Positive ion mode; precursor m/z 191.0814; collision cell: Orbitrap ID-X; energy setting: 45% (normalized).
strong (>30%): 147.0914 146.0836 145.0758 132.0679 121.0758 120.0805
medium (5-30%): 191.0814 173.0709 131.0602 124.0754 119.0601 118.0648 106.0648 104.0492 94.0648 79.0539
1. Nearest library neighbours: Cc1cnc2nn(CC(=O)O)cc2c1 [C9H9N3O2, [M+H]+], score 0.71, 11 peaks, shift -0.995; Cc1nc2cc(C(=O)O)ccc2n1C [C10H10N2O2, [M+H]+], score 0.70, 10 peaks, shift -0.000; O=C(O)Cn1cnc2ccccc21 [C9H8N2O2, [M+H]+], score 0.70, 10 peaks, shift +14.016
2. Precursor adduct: [M+H]+
3. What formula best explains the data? C10H10N2O2
4. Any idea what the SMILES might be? Cc1nn2c(C)cccc2c1C(=O)O
